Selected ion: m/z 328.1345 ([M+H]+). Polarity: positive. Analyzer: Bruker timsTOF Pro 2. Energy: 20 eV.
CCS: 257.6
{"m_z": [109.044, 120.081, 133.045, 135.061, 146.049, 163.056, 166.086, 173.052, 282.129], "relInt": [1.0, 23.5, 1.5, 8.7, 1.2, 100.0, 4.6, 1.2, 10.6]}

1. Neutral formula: C19H18FNO3
2. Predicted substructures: carboxylic acid; amide; benzene ring; aryl fluoride
3. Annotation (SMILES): O=C(O)C(Cc1ccccc1)NC(=O)C1CC1c1ccc(F)cc1
4. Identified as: (2R)-2-{[2-(4-fluorophenyl)cyclopropyl]formamido}-3-phenylpropanoic acid
